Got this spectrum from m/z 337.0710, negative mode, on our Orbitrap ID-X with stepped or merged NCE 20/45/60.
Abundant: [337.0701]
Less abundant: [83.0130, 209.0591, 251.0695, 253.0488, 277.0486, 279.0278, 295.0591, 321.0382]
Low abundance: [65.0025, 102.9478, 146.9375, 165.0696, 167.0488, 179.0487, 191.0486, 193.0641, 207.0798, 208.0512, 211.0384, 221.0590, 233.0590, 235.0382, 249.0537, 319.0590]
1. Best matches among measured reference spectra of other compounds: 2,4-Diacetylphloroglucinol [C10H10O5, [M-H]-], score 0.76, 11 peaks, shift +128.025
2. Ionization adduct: [M-H]-
3. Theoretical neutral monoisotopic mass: 338.0790
4. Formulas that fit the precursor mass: C9H20F2N2O5S2 (+0.3 ppm), C13H15N4O5P (+0.8 ppm), C8H18F3N4O3PS (-1.9 ppm), C19H14O6 (-2.3 ppm); 55 CHNOPSFCl formulas within 5 ppm
5. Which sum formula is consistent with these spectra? C19H14O6
6. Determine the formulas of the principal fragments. 321.0382 C18H9O6-, 319.0590 C19H11O5-, 295.0591 C17H11O5-, 279.0278 C16H7O5-, 277.0486 C17H9O4-, 253.0488 C15H9O4-, 251.0695 C16H11O3-, 209.0591 C14H9O2-
7. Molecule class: Neoflavones
8. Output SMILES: CC(=O)c1c(O)c(C(C)=O)c2oc(=O)cc(-c3ccccc3)c2c1O
